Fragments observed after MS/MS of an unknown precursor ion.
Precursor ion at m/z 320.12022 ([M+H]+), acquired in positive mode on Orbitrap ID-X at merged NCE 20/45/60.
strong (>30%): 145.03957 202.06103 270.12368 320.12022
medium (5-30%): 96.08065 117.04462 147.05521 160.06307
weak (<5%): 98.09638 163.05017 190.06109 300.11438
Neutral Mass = 319.1132
Precursor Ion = C16H16F2N3O2+
Fragments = 270.12368 C15H16N3O2+; 202.06103 C10H8N3O2+; 145.03957 C8H5N2O+
Formula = C16H15F2N3O2
Rdbe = 10
Groups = amide, pyridine, piperidine
Smiles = C1CN(C(=O)c2cc3ccncc3c(=O)[nH]2)CCC12CC2(F)F
